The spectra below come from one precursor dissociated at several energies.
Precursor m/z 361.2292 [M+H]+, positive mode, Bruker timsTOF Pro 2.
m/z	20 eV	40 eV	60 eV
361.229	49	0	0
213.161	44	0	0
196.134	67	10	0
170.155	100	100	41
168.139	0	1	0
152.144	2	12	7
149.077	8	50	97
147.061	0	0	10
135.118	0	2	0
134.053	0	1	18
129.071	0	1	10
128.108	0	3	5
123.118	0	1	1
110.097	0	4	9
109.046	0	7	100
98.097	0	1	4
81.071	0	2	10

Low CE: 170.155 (C10H20NO+) most intense. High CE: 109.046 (C7H6F+) most intense.
FRAGMENTS: 213.161 C11H21N2O2+; 196.134 C11H18NO2+; 170.155 C10H20NO+; 152.144 C10H18N+; 149.077 C10H10F+; 134.053 C9H7F+; 109.046 C7H6F+; 81.071 C6H9+
FORMULA: C21H29FN2O2
SMILES: O=C(NC1CCCc2c(F)cccc21)N1CCC(C2CCCCO2)CC1
NAME: N-(5-fluoro-1,2,3,4-tetrahydronaphthalen-1-yl)-4-(oxan-2-yl)piperidine-1-carboxamide
